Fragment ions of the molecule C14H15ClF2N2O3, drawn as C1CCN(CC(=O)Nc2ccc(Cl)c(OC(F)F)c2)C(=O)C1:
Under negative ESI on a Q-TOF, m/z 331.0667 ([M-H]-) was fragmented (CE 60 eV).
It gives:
| m/z | rel. int. | ion |
|---|---|---|
| 192.0035 | 84 | C7H5ClF2NO- |
| 171.9977 | 39 |  |
| 167.9856 | 100 | C7H3ClNO2- |
| 166.9765 | 10 | C7H2ClNO2- |
| 150.9835 | 9 | C7H2ClNO- |
| 149.9747 | 5 | C7HClNO- |
| 142.0066 | 58 | C6H5ClNO- |
| 132.0075 | 7 | C7H2NO2- |
| 123.9956 | 86 | C6H3ClN- |
| 122.9881 | 5 |  |
| 113.9981 | 6 |  |
| 98.0610 | 9 | C5H8NO- |
| 88.0192 | 45 | C6H2N- |
| 83.0506 | 3 | C5H7O- |
| 78.0351 | 4 | C5H4N- |
